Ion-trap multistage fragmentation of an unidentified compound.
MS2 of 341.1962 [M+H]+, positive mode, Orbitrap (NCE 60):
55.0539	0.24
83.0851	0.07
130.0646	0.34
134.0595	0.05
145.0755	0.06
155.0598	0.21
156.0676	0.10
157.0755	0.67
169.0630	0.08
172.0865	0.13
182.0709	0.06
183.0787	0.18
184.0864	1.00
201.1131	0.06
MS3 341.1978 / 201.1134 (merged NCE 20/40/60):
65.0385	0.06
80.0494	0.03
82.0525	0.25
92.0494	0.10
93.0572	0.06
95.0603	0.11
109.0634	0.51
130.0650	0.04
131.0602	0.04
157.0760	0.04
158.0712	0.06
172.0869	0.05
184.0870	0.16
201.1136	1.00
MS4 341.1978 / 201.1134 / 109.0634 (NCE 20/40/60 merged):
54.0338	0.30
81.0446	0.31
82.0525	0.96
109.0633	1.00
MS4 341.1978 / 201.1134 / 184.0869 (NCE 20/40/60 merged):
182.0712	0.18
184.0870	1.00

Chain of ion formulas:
C19H25N4O2+, minus C8H12O2 gives C11H13N4+, minus C6H6N gives C5H7N3+
C19H25N4O2+, minus C8H12O2 gives C11H13N4+, minus H3N gives C11H10N3+
Formula: C19H24N4O2
Smiles: O=C(COC1CCCCC1)N1CCc2[nH]cnc2C1c1cccnc1
